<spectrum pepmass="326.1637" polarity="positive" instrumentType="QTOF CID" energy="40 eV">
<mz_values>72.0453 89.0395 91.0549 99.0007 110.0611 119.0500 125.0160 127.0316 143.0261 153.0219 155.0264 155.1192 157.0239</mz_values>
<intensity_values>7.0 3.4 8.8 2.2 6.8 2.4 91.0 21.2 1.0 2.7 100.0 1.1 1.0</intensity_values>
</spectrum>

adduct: [M+H]+
neutral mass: 325.1557
precursor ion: C16H25ClN3O2+
formula: C16H24ClN3O2
smiles: N(C)(C)C(=O)N1CCC(NCc2c(Cl)cccc2OC)CC1
